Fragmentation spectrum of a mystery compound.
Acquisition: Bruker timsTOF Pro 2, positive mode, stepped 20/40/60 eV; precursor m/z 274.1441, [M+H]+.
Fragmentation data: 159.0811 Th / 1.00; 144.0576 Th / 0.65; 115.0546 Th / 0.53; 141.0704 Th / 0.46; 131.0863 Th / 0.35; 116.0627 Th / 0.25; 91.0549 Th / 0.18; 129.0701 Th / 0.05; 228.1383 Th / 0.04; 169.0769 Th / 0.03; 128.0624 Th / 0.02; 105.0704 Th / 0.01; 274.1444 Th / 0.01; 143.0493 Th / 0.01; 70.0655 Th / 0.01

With [M+H]+ as the ion type, we get M = 274.1441 - 1.0073 = 273.1368.
Q: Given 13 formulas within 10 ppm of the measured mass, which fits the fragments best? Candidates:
C7H21FN5O3P +0.8 ppm, 75%
C16H19NO3 +1.2 ppm, 99%
C10H20N5O2P +5.0 ppm, 84%
C9H16FN7O2 +6.9 ppm, 85%
C14H16FN5 -7.9 ppm, 54%
best_formula=C16H19NO3 ppm_error=+1.2 rdbe=8
Going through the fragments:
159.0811 C11H11O+, loss of C5H9NO2
144.0576 C10H8O+, loss of C6H12NO2
141.0704 C11H9+, loss of C5H11NO3
131.0863 C10H11+, loss of C6H9NO3
115.0546 C9H7+, loss of C7H13NO3
Output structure C1(C(=O)NC2(C(=O)O)CCC2)CC1c1ccccc1C, formula C16H19NO3.
Chiral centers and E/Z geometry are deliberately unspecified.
